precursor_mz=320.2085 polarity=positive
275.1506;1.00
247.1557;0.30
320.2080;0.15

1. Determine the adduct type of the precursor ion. [M+H]+
2. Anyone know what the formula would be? C16H25N5O2
3. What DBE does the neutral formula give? 7
4. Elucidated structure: CN(C)C(=O)C1CCCN1c1nccc(NC2CCCOC2)n1
5. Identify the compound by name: N,N-dimethyl-1-{4-[(oxan-3-yl)amino]pyrimidin-2-yl}pyrrolidine-2-carboxamide
6. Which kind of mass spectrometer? Bruker timsTOF Pro 2
7. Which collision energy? 20 eV
8. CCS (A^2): 176.4
